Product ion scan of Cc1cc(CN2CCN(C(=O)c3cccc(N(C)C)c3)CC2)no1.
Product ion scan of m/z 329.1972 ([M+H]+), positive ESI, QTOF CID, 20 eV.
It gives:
strong (>30%): 148.0765 329.1977
medium (5-30%): 120.0814 246.1611
